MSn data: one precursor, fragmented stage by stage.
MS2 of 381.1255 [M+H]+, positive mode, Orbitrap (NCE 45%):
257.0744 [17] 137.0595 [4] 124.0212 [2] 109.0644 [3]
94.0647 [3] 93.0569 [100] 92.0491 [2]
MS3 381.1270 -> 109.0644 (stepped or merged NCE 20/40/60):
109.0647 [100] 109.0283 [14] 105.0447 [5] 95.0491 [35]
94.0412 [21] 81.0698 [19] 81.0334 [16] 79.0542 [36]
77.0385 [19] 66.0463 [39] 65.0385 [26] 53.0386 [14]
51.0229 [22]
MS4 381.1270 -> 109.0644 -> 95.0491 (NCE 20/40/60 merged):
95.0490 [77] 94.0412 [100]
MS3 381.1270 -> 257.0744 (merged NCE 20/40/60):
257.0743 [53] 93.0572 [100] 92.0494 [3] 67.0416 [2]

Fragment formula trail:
C21H21N2O3S+ -(C14H12N2O2S)-> C7H9O+ -(CH2)-> C6H7O+
C21H21N2O3S+ -(C7H8O2)-> C14H13N2OS+
{"formula": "C21H20N2O3S", "smiles": "COc1ccc(OCC(=O)Nc2ccc(SCc3cccnc3)cc2)cc1"}
